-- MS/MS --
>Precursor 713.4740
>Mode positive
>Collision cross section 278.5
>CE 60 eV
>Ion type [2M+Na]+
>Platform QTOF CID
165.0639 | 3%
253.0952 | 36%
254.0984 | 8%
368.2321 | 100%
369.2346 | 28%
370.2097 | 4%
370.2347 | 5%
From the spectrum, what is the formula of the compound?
C20H31N3O2
Functional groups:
lactam, urea, benzene ring
SMILES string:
CCC(CC)N(CC)C(=O)NCC1CC(=O)N(C)C1c1ccccc1
